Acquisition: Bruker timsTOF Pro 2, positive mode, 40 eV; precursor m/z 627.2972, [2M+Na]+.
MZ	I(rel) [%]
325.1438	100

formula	C16H19FN4O
precursor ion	C32H38F2N8NaO2+
